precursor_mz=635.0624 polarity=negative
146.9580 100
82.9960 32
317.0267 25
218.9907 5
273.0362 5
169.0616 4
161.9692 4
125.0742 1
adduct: [2M-H]-
neutral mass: 318.0344
formula: C11H14N2O5S2
fragments: 218.9907 C6H7N2O3S2-; 169.0616 C7H9N2O3-; 161.9692 C4H4NO2S2-; 146.9580 C4H3O2S2-; 82.9960 C4H3S-
smiles: O=C(CNS(=O)(=O)c1cccs1)NC1CC(C(=O)O)C1
instrument: Bruker timsTOF Pro 2
collision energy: 60 eV
ccs: 228.8
